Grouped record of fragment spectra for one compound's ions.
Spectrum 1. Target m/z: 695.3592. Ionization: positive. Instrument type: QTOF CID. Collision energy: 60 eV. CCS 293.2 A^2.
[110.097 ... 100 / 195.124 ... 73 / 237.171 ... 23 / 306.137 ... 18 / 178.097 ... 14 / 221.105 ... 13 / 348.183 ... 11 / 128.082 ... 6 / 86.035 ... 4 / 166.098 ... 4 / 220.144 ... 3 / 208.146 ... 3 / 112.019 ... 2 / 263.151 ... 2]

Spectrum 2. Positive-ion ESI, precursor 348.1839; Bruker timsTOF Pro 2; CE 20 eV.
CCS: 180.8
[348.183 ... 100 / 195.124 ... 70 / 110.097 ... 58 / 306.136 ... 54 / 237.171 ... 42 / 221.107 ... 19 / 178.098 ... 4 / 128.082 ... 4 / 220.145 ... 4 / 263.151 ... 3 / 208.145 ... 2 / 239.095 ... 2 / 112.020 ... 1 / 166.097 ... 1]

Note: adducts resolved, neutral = 347.1760 from 695.3592 as [2M+H]+; 347.1766 from 348.1839 as [M+H]+.
Q: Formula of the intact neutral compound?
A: C17H22FN5O2
Q: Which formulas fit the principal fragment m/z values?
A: from the [2M+H]+ precursor, 348.183 C17H23FN5O2+; 237.171 C12H21N4O+; 195.124 C9H15N4O+; 178.097 C9H12N3O+; 110.097 C7H12N+
Q: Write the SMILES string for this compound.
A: CC(C)n1c(C2C(C3CC3)CCN2C(=O)c2cc(F)c[nH]2)n[nH]c1=O
